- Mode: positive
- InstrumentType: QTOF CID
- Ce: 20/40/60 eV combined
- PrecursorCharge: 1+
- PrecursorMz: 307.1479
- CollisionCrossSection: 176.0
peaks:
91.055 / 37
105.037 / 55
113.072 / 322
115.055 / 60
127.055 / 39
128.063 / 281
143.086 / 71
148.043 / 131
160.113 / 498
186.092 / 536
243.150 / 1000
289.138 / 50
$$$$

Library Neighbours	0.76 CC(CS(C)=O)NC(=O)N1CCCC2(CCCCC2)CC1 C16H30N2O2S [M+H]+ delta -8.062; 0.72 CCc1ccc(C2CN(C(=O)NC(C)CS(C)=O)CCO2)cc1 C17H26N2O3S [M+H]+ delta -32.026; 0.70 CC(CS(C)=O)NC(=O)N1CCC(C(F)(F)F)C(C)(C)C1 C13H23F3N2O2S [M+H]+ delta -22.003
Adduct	[M+H]+
Formula	C16H22N2O2S
Fragments	243.150 C15H19N2O+; 186.092 C12H12NO+; 160.113 C11H14N+; 128.063 C10H8+; 113.072 C5H9N2O+
Smiles	CC(CS(C)=O)NC(=O)N1CCC=C(c2ccccc2)C1
Name	N-(1-methanesulfinylpropan-2-yl)-5-phenyl-1,2,3,6-tetrahydropyridine-1-carboxamide
